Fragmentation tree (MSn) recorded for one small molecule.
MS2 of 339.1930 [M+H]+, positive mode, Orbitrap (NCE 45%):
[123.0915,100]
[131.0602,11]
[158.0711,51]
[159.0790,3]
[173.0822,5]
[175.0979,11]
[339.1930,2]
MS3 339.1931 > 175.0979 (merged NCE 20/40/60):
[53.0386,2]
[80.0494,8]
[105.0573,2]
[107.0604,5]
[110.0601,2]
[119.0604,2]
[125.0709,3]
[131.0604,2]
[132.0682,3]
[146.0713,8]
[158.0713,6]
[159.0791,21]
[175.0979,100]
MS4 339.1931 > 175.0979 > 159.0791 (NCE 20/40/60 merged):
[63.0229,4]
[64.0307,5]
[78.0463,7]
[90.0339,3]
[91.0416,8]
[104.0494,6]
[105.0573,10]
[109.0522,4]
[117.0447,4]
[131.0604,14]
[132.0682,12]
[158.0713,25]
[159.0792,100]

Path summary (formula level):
C18H23N6O+ -(C9H12N2O)-> C9H11N4+ -(H2N)-> C9H9N3+
Question: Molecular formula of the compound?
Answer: C18H22N6O
Question: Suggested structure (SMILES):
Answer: Cc1nn(C)c(C)c1CCC(=O)NCc1ccc(-n2ccnc2)nc1
